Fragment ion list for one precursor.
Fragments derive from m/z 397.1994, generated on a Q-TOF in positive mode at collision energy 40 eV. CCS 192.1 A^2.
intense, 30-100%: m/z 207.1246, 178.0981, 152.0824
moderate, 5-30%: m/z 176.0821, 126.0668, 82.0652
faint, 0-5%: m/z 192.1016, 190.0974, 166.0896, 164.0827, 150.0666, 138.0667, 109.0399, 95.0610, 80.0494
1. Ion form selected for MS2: [M+H]+
2. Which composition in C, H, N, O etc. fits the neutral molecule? C20H24N6O3
3. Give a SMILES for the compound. CCOc1ccc(-c2noc(CN3CCN(c4nccc(OC)n4)CC3)n2)cc1
